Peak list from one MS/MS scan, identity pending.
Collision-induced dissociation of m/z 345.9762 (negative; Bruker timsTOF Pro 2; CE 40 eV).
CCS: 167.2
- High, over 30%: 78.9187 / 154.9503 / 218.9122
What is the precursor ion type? [M-H]-. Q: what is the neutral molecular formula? C12H14BrNO4S. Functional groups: carboxylic acid; sulfonamide; benzene ring; piperidine; aryl bromide. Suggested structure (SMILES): O=C(O)C1CCCCN1S(=O)(=O)c1ccc(Br)cc1. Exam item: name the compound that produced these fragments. 1-(4-bromobenzenesulfonyl)piperidine-2-carboxylic acid.
